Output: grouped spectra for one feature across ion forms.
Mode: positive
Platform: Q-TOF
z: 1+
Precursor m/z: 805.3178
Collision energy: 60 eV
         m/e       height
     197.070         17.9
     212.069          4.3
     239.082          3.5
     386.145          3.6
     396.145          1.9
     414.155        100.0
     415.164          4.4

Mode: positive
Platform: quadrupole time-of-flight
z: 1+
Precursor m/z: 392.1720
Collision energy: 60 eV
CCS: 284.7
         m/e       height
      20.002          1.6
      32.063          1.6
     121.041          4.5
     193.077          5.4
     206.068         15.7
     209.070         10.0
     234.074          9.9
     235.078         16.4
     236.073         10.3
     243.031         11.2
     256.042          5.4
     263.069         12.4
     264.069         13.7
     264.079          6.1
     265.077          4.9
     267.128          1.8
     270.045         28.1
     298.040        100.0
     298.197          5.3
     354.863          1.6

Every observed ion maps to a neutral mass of 391.1643 from 805.3178 as [2M+Na]+; 391.1647 from 392.1720 as [M+H]+.
1. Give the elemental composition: C21H21N5O3
2. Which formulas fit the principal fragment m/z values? from the [2M+Na]+ precursor, 414.155 C21H21N5NaO3+; 212.069 C11H11NNaO2+
3. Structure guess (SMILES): COc1ccc(-n2nnc(C(=O)N3Cc4ccccc4CC3C(N)=O)c2C)cc1
